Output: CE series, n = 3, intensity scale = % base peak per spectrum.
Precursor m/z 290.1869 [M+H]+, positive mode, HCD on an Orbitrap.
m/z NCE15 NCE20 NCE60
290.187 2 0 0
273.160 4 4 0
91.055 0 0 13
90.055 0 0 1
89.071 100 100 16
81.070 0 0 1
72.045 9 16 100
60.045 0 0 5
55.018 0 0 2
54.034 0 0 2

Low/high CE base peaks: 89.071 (C3H9N2O+) / 72.045 (C3H6NO+).
Fragments	91.055 C7H7+; 89.071 C3H9N2O+; 72.045 C3H6NO+
Formula	C16H23N3O2
Smiles	NC(=O)CCNC(=O)NC1CCC(c2ccccc2)CC1
